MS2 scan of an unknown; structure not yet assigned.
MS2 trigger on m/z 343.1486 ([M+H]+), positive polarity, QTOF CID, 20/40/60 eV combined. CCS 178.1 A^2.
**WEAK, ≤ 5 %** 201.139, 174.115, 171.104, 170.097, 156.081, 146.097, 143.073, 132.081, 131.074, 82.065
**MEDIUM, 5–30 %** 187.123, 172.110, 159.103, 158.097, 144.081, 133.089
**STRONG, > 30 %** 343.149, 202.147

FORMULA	C19H22N2O2S
SMILES	Cc1ccc2c(c1)C1CN(C)CCC1N2S(=O)(=O)c1ccccc1
